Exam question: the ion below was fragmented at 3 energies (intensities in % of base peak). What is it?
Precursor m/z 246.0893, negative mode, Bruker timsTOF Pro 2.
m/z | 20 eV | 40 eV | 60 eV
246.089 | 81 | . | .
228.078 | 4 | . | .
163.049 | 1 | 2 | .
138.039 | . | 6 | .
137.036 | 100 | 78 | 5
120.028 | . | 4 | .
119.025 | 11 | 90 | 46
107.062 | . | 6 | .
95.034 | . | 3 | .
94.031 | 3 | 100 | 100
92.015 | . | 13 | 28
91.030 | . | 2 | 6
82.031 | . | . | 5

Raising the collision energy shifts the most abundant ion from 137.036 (C6H5N2O2-) to 94.031 (C5H4NO-).
Ion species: [M-H]-
Neutral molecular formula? C12H13N3O3
Give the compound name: N-[(3,5-dimethyl-1,2-oxazol-4-yl)methyl]-2-hydroxypyridine-3-carboxamide
Report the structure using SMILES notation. Cc1noc(C)c1CNC(=O)c1cccnc1O
